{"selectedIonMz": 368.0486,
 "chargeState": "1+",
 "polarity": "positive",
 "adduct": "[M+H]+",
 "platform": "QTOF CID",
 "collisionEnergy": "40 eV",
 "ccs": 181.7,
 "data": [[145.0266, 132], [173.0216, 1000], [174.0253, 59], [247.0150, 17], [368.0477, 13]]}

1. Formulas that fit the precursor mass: C10H14FN5O5S2 (-1.9 ppm), C16H9F4N3OS (+2.9 ppm), C12H9N5O9 (+3.5 ppm), C12H17NO8S2 (+4.8 ppm), C13H13F4N3OS2 (-6.2 ppm); 145 CHNOPSFCl formulas within 10 ppm
2. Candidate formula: C16H9F4N3OS
3. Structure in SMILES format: O=C(Nc1nc(-c2ccc(F)cc2)ns1)c1ccc(F)c(C(F)F)c1
